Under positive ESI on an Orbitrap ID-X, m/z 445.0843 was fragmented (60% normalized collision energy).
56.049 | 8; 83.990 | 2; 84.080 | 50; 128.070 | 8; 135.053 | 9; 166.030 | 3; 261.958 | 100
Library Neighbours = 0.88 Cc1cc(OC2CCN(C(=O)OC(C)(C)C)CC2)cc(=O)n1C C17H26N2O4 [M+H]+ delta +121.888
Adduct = [M+H]+
Formula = C15H21IN6O2
Diagnostic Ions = 84.080 = tetrahydropyridinium (piperidine type)
Rdbe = 8
Groups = carbamate, piperidine, pyrazole, pyrimidine
Smiles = CC(C)(C)OC(=O)N1CCCC(n2nc(I)c3c(N)ncnc32)C1
